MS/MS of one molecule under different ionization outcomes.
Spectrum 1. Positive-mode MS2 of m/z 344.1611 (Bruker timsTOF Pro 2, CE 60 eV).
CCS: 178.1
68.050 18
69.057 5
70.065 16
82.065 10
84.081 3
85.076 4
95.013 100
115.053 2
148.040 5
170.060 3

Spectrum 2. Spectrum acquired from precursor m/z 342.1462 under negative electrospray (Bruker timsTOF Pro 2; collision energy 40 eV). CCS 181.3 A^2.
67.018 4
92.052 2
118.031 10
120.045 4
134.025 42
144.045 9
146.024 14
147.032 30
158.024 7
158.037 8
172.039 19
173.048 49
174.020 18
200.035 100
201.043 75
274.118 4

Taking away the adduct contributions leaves 343.1538 from 344.1611 as [M+H]+; 343.1535 from 342.1462 as [M-H]-.
Formula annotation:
C18H21N3O4
Major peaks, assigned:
from the [M+H]+ precursor, 148.040 C8H6NO2+; 95.013 C5H3O2+; 82.065 C5H8N+; 70.065 C4H8N+; 68.050 C4H6N+
Output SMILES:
CN(C(=O)COc1cccc(NC(=O)c2ccco2)c1)C1CCNC1
